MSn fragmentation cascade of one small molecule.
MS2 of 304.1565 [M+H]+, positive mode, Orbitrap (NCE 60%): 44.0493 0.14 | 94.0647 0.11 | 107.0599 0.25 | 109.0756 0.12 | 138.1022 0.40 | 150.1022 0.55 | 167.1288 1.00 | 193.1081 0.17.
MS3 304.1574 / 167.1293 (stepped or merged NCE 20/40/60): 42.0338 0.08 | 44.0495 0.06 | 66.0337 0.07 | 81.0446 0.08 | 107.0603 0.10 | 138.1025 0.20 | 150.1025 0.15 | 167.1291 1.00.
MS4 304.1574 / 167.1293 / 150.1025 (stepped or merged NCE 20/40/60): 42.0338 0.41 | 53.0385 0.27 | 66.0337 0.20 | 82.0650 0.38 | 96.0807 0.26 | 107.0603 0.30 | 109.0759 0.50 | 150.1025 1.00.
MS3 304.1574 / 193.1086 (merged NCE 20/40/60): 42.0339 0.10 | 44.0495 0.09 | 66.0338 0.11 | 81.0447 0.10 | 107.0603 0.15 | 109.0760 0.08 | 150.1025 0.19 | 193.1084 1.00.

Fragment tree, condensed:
C15H19FN5O+, minus C7H4FNO gives C8H15N4+, minus H3N gives C8H12N3+
C15H19FN5O+, minus C6H6FN gives C9H13N4O+
MolecularFormula: C15H18FN5O
Structure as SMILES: Cc1cc(N(C)C)nc(CNC(=O)Nc2ccccc2F)n1
